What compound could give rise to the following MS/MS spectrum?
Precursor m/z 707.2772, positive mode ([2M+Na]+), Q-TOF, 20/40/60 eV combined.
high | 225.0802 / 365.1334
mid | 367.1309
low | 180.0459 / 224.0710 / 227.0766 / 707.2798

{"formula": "C16H26N2O2S2", "smiles": "CC1CCC(NC(=O)CS(=O)Cc2csc(C(C)C)n2)CC1"}
